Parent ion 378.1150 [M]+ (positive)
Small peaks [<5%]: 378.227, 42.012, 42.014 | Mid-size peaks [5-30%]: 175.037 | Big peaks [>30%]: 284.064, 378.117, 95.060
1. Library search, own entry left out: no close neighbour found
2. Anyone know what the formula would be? C20H18N4O2S
3. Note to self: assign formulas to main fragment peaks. 95.060 C5H7N2+
4. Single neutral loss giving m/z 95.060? C15H11N2O2S
5. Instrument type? Orbitrap ID-X
6. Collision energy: NCE 20%
